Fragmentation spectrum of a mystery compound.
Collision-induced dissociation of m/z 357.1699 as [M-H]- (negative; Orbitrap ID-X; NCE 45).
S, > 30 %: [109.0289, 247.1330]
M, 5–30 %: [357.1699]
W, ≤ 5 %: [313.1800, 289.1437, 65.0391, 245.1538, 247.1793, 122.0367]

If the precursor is [M-H]-, then M = 357.1699 + 1.0073 = 358.1772 Da.
31 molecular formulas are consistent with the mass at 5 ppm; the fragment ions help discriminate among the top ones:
C19H28F2O2S -1.8 ppm, 99%
C14H23FN6O4 +1.9 ppm, 97%
C21H26O5 -2.4 ppm, 99%
Candidate C21H26O5 preferred (-2.4 ppm, RDBE 9); candidates such as C19H28F2O2S achieve the same coverage only with more heteroatom kinds.
Breaking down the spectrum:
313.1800 C20H25O3-, loss of CO2
247.1330 C15H19O3-, loss of C6H6O2
109.0289 C6H5O2-, loss of C15H20O3
Natural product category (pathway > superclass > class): Polyketides > Aromatic polyketides > Catechols with side chains
Name: Malabaricone C; Formula: C21H26O5; SMILES: O=C(CCCCCCCCc1ccc(O)c(O)c1)c1c(O)cccc1O
